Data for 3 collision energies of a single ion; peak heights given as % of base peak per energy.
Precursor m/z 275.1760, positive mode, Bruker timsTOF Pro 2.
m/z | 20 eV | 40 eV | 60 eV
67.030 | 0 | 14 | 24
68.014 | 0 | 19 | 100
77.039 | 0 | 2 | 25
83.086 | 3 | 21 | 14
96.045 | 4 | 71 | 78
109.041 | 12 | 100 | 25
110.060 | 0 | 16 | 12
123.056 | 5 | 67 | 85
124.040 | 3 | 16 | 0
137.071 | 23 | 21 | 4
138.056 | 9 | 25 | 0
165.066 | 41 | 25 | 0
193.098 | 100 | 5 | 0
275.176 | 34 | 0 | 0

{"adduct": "[M+H]+", "fragments": "193.098 C10H13N2O2+, 165.066 C8H9N2O2+, 138.056 C7H8NO2+, 137.071 C7H9N2O+, 124.040 C6H6NO2+, 123.056 C6H7N2O+, 110.060 C6H8NO+, 96.045 C5H6NO+", "formula": "C16H22N2O2", "smiles": "C#CCN(C(=O)c1c(CC)noc1C)C1CCCCC1"}
